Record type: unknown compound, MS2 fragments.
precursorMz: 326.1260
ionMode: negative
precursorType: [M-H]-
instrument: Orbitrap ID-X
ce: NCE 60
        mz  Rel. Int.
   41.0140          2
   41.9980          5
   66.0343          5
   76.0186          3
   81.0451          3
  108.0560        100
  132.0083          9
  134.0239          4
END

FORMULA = C16H17N5O3
SMILES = O=C(Nc1ccc2c(c1)OCO2)N1CC(n2cc(C3CC3)nn2)C1
